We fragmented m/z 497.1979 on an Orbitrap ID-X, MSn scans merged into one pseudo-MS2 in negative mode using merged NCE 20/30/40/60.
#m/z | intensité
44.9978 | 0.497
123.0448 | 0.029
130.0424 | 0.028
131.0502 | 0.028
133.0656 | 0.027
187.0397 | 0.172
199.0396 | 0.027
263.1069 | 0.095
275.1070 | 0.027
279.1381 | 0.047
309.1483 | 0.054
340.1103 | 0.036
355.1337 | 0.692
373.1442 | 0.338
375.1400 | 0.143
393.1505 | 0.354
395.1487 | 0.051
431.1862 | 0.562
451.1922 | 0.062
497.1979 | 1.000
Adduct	[M+HCOO]-
Formula	C24H30F2O6
Smiles	C(O)C(=O)C12OC(C)(C)OC1CC1C3CC(F)C4=CC(=O)C=CC4(C)C3(F)C(O)CC12C
Name	Fluocinolone acetonide
